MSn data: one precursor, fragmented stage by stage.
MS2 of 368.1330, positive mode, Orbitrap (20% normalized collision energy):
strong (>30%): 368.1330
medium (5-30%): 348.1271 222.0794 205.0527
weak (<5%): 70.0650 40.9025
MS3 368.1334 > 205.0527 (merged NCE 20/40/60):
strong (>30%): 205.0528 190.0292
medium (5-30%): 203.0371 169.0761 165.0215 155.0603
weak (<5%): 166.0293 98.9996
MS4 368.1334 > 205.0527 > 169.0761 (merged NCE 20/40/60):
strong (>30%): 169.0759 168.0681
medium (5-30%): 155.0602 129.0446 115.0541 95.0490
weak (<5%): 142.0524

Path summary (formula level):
C18H21ClF2N3O+ -(C7H11F2NO)-> C11H10ClN2+ -(ClH)-> C11H9N2+
How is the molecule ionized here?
[M+H]+
What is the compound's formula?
C18H20ClF2N3O
Compound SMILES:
O=C(C1CCC(F)(F)CC1)N1CCCC1c1nc2ccc(Cl)cc2[nH]1
